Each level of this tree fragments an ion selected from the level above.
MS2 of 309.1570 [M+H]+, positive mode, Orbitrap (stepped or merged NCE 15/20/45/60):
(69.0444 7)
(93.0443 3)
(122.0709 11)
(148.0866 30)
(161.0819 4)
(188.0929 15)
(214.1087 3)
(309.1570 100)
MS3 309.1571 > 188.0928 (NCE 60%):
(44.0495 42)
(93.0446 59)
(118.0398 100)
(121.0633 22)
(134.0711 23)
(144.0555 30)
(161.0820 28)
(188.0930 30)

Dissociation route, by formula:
C15H17N8+ -(C6H7N3)-> C9H10N5+
formula: C15H16N8
smiles: c1cnc(N2CCN(c3cc(-n4ccnc4)ncn3)CC2)nc1
